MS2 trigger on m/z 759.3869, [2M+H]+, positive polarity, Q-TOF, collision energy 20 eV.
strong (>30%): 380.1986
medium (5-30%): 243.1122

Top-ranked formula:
C22H25N3O3
Functional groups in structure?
alcohol, secondary amine, benzene ring, pyrazole
Write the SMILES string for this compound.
Cn1cc(CNCc2cccc(CO)c2)c(-c2ccc3c(c2)OCCCO3)n1
Record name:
{3-[({[3-(3,4-dihydro-2H-1,5-benzodioxepin-7-yl)-1-methyl-1H-pyrazol-4-yl]methyl}amino)methyl]phenyl}methanol
